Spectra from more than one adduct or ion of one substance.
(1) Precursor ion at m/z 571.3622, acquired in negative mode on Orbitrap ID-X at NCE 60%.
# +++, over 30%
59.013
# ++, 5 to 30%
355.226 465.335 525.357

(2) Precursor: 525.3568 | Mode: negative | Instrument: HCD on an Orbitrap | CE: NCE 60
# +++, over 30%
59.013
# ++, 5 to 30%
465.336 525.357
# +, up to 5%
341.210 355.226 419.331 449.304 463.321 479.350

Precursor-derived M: 526.3640 from 571.3622 as [M+HCOO]-, 526.3641 from 525.3568 as [M-H]-.
FORMULA: C33H50O5
FRAGMENTS: from the [M-H]- precursor, 465.336 C31H45O3-, 59.013 C2H3O2-
NP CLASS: Terpenoids > Triterpenoids
NAME: dehydropachymic acid
SMILES: C=C(CCC(C(=O)O)C1C(O)CC2(C)C3=CCC4C(C)(CCC(OC(C)=O)C4(C)C)C3=CCC12C)C(C)C
